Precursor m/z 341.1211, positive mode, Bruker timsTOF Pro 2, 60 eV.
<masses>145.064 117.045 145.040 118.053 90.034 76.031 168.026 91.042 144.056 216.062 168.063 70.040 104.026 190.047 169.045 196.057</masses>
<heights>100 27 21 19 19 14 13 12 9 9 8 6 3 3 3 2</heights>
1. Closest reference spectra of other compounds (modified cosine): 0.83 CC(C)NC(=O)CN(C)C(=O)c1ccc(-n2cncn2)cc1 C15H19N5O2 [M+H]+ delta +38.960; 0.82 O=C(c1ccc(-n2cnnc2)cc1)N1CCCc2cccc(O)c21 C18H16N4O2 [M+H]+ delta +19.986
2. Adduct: [M+H]+
3. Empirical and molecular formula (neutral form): C18H14F2N4O
4. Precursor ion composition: C18H15F2N4O+
5. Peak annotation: 168.026 C8H4F2NO+, 145.064 C10H9O+, 90.034 C6H4N+
6. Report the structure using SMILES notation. O=C(c1cccc(-n2cncn2)c1)N1CCCc2cc(F)c(F)cc21
